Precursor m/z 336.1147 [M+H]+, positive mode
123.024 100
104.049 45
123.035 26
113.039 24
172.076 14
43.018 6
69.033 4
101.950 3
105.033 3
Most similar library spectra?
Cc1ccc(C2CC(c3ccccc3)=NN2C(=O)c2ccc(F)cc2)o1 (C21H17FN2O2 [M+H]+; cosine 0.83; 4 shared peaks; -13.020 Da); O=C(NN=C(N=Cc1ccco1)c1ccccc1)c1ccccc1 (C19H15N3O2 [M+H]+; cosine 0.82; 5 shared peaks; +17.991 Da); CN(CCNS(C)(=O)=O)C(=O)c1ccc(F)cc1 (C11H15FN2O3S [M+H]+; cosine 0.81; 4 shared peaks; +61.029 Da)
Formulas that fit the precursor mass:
C8H19F2N5O5S (-0.2 ppm), C19H14FN3O2 (+1.2 ppm), C12H22N3O4PS (+1.7 ppm), C9H12F3N9O2 (+2.4 ppm), C11H24ClFNO5P (+2.9 ppm); 38 CHNOPSFCl formulas within 5 ppm
Elemental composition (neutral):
C19H14FN3O2
What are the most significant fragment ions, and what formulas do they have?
172.076 C11H10NO+
Enter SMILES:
c1cccc(-c2nc(Cc3noc(-c4cccc(F)c4)n3)c(C)o2)c1
Proper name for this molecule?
5-(3-fluorophenyl)-3-[(5-methyl-2-phenyl-1,3-oxazol-4-yl)methyl]-1,2,4-oxadiazole
Which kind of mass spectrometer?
Orbitrap ID-X
Energy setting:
NCE 60
